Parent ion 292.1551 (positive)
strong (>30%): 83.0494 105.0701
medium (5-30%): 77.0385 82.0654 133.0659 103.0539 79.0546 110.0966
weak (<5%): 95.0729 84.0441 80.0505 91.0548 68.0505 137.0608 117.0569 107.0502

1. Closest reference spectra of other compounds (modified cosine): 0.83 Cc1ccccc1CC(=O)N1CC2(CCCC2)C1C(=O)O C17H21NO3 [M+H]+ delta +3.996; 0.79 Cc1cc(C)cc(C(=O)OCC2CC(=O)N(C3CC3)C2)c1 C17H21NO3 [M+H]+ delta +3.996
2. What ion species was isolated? [M+H]+
3. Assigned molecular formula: C16H21NO4
4. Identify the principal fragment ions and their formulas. 133.0659 C9H9O+, 105.0701 C8H9+, 83.0494 C5H7O+, 82.0654 C5H8N+, 77.0385 C6H5+
5. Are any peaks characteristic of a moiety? 77.0385 = phenyl
6. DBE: 7
7. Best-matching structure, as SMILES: COC(=O)C(C)(COc1ccccc1)NC(=O)C1CC1C
8. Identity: methyl 2-methyl-2-[(2-methylcyclopropyl)formamido]-3-phenoxypropanoate
9. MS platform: Bruker timsTOF Pro 2
10. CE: 60 eV
11. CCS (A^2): 170.3
